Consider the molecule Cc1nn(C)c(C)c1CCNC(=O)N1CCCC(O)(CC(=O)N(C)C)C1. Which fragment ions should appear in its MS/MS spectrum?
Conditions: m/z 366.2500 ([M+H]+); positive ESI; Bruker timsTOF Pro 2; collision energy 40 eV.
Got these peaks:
<x>72.0450 96.0811 124.0762 137.1077 140.1075 142.0867 152.1073 169.1341 180.1143 187.1447 195.1137 213.1242</x>
<i>4 100 12 15 12 5 2 58 7 15 5 12</i>
Collision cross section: 178.8
